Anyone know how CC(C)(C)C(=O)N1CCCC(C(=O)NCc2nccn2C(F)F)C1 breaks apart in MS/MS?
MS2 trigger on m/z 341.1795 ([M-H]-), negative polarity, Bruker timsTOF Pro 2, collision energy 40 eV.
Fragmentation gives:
#mz	abundance	label
301.167	53	C16H21N4O2-
291.184	39	C15H23N4O2-
211.146	1000	C11H19N2O2-
181.134	20	C10H17N2O-
168.139	165	C10H18NO-
110.061	79	C6H8NO-
106.041	84	C5H4N3-
100.078	54	C5H10NO-
98.062	188	C5H8NO-
Collision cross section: 181.0
